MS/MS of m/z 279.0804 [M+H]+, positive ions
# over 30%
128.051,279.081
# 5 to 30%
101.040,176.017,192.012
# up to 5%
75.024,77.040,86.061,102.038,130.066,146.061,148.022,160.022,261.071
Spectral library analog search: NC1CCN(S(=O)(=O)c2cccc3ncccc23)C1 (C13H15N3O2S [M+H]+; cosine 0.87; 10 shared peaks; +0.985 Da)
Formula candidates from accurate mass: C21H10O (-0.1 ppm), C10H15FN2O4S (-1.9 ppm), C13H14N2O3S (+2.2 ppm), C15H15ClO3 (+7.7 ppm); 42 CHNOPSFCl formulas within 10 ppm
What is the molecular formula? C13H14N2O3S
Deduce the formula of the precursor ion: C13H15N2O3S+
Which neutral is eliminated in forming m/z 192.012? C4H9NO
Diagnostic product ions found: 77.040 = phenyl
Enter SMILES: C1C(O)CCN1S(=O)(=O)c1cccc2cccnc12
MS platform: Bruker timsTOF Pro 2
Collision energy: 20/40/60 eV combined
Collision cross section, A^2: 157.0
